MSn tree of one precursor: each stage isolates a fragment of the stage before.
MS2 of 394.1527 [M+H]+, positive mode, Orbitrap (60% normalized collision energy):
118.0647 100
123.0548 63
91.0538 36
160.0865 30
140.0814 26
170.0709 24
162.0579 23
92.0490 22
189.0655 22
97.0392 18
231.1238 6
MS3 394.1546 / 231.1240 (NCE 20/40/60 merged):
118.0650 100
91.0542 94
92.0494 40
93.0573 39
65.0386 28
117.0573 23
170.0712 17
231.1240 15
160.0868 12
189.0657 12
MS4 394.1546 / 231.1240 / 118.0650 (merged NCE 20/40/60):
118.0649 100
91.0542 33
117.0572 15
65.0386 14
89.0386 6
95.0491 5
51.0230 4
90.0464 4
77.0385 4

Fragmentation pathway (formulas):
C17H24N5O4S+, minus C5H9NO3S gives C12H15N4O+, minus C4H7N3O gives C8H8N+
{"formula": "C17H23N5O4S", "smiles": "CC1N=C(C(=O)NCCN2CCS(=O)(=O)CC2)NN(c2ccccc2)C1=O"}
